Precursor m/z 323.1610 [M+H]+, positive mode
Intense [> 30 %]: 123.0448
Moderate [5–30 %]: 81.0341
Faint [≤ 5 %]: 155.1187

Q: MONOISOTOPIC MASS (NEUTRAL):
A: 322.1529
Q: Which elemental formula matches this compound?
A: C16H22N2O5
Q: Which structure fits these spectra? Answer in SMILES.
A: Cc1cc(C(=O)N2CCN(C3(C(=O)O)CCOC3)CC2)c(C)o1
Q: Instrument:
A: Bruker timsTOF Pro 2
Q: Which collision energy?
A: 40 eV
Q: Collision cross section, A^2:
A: 177.9
